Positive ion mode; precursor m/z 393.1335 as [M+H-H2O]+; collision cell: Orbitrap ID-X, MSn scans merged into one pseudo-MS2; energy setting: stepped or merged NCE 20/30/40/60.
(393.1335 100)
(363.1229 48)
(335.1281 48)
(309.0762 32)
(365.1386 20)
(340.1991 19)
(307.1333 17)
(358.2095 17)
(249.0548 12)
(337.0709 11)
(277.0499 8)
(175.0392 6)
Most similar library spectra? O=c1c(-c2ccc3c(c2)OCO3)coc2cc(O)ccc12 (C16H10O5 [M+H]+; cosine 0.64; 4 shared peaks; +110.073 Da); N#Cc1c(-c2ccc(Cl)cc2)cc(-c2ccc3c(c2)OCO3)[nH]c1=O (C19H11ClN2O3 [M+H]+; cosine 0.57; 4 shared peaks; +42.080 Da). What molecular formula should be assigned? C23H22O7. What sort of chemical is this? Rotenoids. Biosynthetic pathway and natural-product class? Shikimates and Phenylpropanoids > Isoflavonoids > Rotenoids. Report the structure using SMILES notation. COc1ccc2c(c1CC=C(C)C)OC1COc3cc4c(cc3C1(O)C2=O)OCO4. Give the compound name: Usararotenoid C. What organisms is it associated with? Millettia usaramensis.
